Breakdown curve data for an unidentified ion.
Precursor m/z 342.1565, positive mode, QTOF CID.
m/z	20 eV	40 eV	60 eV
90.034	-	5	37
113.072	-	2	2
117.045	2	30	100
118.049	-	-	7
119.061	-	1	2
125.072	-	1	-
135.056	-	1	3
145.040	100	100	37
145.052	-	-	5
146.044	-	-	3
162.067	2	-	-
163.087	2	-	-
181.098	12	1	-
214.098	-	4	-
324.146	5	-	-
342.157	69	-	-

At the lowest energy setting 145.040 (C8H5N2O+) is the base peak; at the highest, 117.045 (C7H5N2+) is.
1. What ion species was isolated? [M+H]+
2. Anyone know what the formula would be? C17H19N5O3
3. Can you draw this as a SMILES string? CCn1cc(OC2COCC2NC(=O)c2cccc3[nH]ncc23)cn1
